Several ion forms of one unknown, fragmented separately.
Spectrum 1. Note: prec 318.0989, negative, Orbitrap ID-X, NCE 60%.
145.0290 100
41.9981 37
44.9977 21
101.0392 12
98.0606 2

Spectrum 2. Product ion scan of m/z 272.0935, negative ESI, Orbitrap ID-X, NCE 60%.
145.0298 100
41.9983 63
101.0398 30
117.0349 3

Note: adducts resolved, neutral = 273.1007 from 318.0989 as [M+HCOO]-; 273.1008 from 272.0935 as [M-H]-.
Elemental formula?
C15H15NO4
Which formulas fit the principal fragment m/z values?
from the [M+HCOO]- precursor, 145.0290 C9H5O2-, 101.0392 C8H5-, 41.9981 CNO-
Resolved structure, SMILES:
O=C(NCC1(O)CCC1)c1cc(=O)c2ccccc2o1
Compound:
N-[(1-hydroxycyclobutyl)methyl]-4-oxo-4H-chromene-2-carboxamide
